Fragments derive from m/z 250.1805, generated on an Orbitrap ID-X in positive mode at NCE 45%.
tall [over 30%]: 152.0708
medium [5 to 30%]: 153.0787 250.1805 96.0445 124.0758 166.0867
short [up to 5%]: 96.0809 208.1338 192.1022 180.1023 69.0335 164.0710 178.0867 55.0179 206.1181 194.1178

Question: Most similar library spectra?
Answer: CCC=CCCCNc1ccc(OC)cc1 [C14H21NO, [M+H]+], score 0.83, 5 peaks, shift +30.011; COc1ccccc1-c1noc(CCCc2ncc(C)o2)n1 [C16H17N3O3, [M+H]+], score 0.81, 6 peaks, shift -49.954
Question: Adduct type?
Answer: [M+H]+
Question: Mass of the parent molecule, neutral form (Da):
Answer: 249.1729
Question: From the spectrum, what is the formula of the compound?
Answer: C15H23NO2
Question: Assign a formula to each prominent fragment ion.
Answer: 208.1338 C12H18NO2+; 192.1022 C11H14NO2+; 166.0867 C9H12NO2+; 153.0787 C8H11NO2+; 152.0708 C8H10NO2+; 124.0758 C7H10NO+; 96.0809 C6H10N+; 96.0445 C5H6NO+
Question: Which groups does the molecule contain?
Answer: pyridine, prenyl
Question: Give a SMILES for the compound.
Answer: c1(O)[nH]c(CC=C(C)C)c(CCCC)c(=O)c1C
